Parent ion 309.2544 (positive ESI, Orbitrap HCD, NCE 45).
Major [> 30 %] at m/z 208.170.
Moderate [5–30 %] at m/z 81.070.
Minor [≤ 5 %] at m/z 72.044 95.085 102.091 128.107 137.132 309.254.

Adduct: [M+H]+
Candidate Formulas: C11H32N8S (+0.2 ppm), C15H33FN2O3 (-1.3 ppm), C18H32N2O2 (+2.4 ppm)
Formula: C18H32N2O2
Smiles: O=C(NCCN1CCC(O)CC1)C1CCCC2CCCCC21
Name: N-[2-(4-hydroxypiperidin-1-yl)ethyl]-decahydronaphthalene-1-carboxamide
